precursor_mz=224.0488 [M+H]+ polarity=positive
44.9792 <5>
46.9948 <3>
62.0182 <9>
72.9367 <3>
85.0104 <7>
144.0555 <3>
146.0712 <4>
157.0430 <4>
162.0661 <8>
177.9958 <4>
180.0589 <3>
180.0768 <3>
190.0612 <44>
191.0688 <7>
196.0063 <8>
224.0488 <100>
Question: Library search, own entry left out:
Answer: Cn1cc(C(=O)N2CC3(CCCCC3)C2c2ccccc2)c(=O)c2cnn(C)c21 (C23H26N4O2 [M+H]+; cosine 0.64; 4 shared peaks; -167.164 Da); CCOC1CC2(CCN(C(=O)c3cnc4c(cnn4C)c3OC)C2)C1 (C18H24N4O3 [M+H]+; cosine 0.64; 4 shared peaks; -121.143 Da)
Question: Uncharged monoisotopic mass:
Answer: 223.0415
Question: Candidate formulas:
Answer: C9H9N3O2S (-0.1 ppm), C7H3F2N7 (-1.2 ppm), C8H11ClFNO3 (+1.7 ppm), C7H11FNO4P (+2.5 ppm); 6 CHNOPSFCl formulas within 5 ppm
Question: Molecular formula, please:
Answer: C9H9N3O2S
Question: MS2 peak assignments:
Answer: 180.0589 C8H10N3S+
Question: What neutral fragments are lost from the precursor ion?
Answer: CO2 (carbon dioxide) to 180.0589
Question: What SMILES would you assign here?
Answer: s1cc(CC)nc1-n1cc(C(=O)O)cn1
Question: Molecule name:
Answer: 1-(4-ethyl-1,3-thiazol-2-yl)-1H-pyrazole-4-carboxylic acid
Question: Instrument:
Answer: Orbitrap ID-X
Question: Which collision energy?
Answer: NCE 20/45/60 merged
